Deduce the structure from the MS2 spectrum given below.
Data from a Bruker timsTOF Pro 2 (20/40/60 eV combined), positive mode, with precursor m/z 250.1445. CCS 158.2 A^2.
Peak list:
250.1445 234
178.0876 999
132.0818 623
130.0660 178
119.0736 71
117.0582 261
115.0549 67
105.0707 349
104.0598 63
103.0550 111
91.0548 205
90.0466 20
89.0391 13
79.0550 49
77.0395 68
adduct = [M+H]+
neutral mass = 249.1365
precursor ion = C14H20NO3+
fragments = 178.0876 C10H12NO2+; 132.0818 C9H10N+; 105.0707 C8H9+
diagnostic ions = 91.0548 = benzyl/tropylium; 77.0395 = phenyl
formula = C14H19NO3
rdbe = 6
groups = carboxylic acid, tertiary amine, benzene ring, morpholine
smiles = CC1(C)COC(c2ccccc2)CN1CC(=O)O
